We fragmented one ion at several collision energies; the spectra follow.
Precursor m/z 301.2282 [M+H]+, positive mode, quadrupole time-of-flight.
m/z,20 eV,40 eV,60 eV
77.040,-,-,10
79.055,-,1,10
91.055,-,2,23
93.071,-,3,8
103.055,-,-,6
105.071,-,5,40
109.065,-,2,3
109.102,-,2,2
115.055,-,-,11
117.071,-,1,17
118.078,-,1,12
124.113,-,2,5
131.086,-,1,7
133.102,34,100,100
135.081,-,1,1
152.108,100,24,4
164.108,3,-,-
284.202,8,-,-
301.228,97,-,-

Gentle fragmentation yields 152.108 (C9H14NO+) as the main ion, while stronger fragmentation makes 133.102 (C10H13+) the main ion.
Q: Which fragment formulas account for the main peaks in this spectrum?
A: 152.108 C9H14NO+, 133.102 C10H13+, 118.078 C9H10+, 117.071 C9H9+, 115.055 C9H7+, 105.071 C8H9+, 91.055 C7H7+, 79.055 C6H7+
Q: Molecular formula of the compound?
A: C19H28N2O
Q: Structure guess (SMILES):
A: Cc1cc(C)c(CNC(=O)CC2CC3CCC(C2)N3)c(C)c1
